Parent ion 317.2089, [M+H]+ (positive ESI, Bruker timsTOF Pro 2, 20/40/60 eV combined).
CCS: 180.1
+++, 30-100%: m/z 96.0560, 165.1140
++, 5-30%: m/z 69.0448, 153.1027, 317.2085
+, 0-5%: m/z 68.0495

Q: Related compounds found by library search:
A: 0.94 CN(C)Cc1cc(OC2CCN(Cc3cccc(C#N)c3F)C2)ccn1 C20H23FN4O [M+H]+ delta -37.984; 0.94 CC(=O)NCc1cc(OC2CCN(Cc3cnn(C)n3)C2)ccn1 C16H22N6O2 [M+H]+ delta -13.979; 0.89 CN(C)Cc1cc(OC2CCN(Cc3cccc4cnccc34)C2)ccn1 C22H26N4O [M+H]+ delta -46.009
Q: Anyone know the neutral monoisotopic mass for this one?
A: 316.2012
Q: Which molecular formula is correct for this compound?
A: C16H24N6O
Q: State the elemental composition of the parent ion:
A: C16H25N6O+
Q: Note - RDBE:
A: 8
Q: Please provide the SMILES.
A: C1C(Oc2ccnc(CN(C)C)c2)CCN1Cc1cnn(C)n1
